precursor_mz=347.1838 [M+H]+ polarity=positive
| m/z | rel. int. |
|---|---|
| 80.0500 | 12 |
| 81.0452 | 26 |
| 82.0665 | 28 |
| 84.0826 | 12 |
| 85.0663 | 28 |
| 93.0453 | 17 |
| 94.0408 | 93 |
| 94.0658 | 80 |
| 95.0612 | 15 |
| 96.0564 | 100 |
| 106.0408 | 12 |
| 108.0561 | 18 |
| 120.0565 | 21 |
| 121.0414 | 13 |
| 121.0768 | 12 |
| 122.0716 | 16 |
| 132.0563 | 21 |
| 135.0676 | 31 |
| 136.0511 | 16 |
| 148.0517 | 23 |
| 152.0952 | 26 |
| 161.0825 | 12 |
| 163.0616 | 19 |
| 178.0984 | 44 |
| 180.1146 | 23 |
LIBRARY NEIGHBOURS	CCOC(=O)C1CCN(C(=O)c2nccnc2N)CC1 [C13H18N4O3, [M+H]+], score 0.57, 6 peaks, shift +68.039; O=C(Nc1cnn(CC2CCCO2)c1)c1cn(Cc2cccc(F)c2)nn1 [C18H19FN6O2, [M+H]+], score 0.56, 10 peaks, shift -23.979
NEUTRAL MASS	346.1753
FORMULA	C16H22N6O3
FRAGMENTS	178.0984 C9H12N3O+; 96.0564 C4H6N3+; 94.0408 C4H4N3+
SMILES	CC1(Cn2cc(C(=O)Nc3cnn(CC4CCCO4)c3)nn2)COC1
INSTRUMENT	Bruker timsTOF Pro 2
COLLISION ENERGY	60 eV
CCS	194.8
